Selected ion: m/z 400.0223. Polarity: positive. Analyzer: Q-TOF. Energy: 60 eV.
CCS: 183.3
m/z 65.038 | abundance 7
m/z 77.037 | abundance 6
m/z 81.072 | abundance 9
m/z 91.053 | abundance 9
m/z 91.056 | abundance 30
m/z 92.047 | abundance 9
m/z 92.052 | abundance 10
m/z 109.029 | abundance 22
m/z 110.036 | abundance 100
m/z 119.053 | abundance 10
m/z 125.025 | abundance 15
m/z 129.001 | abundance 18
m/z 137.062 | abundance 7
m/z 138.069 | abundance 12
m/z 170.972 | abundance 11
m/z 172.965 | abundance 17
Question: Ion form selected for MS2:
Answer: [M+H]+
Question: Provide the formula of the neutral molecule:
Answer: C16H18BrNO4S
Question: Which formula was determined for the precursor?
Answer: C16H19BrNO4S+
Question: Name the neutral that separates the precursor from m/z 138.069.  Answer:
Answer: C8H9BrNO2S
Question: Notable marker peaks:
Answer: 77.037 = phenyl
Question: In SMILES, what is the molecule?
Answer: CCOc1ccc(OCC)c(S(=O)(=O)Nc2ccc(Br)cc2)c1
Question: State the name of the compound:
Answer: N-(4-bromophenyl)-2,5-diethoxybenzene-1-sulfonamide
